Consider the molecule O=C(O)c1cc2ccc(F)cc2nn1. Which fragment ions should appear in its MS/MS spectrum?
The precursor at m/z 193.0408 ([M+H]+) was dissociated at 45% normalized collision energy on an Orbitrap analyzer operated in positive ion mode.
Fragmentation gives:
big peaks [> 30 %]	147.035
mid-size peaks [5–30 %]	99.023	109.045	114.035	119.029	137.040	147.024	148.031	165.046	193.041
small peaks [≤ 5 %]	75.023	77.002	89.038
